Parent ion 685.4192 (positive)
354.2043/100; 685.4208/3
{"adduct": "[2M+Na]+", "formula": "C20H29NO3", "instrument": "Bruker timsTOF Pro 2", "collision_energy": "20 eV", "ccs": "265.1"}
